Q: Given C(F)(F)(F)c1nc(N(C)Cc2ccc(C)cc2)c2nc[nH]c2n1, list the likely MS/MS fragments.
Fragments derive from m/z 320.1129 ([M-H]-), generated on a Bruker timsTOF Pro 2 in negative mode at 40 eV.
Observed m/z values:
• (117.0208 0.36) C5HN4-
• (186.0157 0.45)
• (214.0345 1.00) C7H3F3N5-
• (290.0785 0.08) C14H9F3N4-
• (320.1131 0.07) C15H13F3N5-
Ion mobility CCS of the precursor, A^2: 172.9
